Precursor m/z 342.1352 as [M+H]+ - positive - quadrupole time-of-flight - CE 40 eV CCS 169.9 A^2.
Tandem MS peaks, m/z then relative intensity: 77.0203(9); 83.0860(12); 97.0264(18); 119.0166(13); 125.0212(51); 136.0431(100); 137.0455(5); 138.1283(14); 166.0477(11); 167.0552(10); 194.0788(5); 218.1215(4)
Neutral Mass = 341.1272
Precursor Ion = C14H23F3NO3S+
Fragments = 136.0431 C4H10NO2S+, 125.0212 C4H4F3O+, 97.0264 C3H4F3+
Formula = C14H22F3NO3S
Rdbe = 3
Groups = amide, trifluoromethyl
Smiles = O=C(CCC(F)(F)F)N(C1CCCCC1)C1CCS(=O)(=O)C1
Name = N-cyclohexyl-N-(1,1-dioxo-1lambda6-thiolan-3-yl)-4,4,4-trifluorobutanamide
